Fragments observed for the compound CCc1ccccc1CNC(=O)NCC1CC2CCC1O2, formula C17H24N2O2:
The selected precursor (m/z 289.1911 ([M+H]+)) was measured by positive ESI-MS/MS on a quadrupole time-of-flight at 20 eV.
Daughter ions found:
MAJOR (above 30% of base peak) at m/z 119.0863 128.1079 289.1910.
MODERATE (5-30%) at m/z 93.0703 110.0970 111.0813 136.1124.
MINOR (below 5%) at m/z 179.1188 271.1804.
Ion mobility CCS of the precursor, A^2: 170.4
